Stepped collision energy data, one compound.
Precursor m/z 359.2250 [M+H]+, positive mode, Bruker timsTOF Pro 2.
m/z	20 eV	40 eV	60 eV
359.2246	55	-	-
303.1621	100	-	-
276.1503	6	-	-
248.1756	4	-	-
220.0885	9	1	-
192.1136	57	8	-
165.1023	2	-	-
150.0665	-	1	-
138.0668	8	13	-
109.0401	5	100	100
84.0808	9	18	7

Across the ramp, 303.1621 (C16H20FN4O+) is the base peak at the low end and 109.0401 (C5H5N2O+) at the high end.
fragments	303.1621 C16H20FN4O+, 192.1136 C10H14N3O+, 138.0668 C6H8N3O+, 109.0401 C5H5N2O+, 84.0808 C5H10N+
formula	C20H27FN4O
smiles	Cc1cc(C(=O)N2CCC(Nc3ccccc3F)CC2)nn1C(C)(C)C
